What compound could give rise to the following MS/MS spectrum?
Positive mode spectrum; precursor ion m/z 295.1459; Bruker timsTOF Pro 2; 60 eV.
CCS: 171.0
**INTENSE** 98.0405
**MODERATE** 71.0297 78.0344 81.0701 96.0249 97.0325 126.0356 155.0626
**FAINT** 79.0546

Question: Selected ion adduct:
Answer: [M+H]+
Question: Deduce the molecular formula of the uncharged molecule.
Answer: C15H19FN2O3
Question: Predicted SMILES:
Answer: C1(C(=O)OC)(N(C)C(=O)c2cncc(F)c2)CCCCC1
